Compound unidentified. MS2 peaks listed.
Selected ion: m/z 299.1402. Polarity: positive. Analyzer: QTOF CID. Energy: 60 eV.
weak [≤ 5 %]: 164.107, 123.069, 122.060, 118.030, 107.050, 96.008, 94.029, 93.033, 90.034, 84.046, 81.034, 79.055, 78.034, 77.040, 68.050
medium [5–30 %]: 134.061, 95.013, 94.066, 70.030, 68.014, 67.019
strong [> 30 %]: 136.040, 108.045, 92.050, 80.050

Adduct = [M+H-H2O]+
Formula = C17H20N2O4
Smiles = c1ncc(OC(C)C)cc1C(=O)N1CCOC(c2ccco2)C1
